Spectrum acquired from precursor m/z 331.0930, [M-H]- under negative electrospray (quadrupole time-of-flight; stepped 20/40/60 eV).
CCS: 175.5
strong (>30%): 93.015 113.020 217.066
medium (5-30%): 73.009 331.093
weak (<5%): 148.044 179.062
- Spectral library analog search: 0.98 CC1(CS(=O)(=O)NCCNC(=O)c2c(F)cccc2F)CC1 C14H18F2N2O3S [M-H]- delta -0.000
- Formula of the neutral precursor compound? C14H18F2N2O3S
- Peak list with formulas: 217.066 C8H13N2O3S-, 113.020 C6H3F2-, 93.015 C6H2F-
- Which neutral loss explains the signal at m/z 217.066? C6H4F2
- How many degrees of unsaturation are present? 6
- Tentative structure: CC1CC(S(=O)(=O)NCCNC(=O)c2c(F)cccc2F)C1
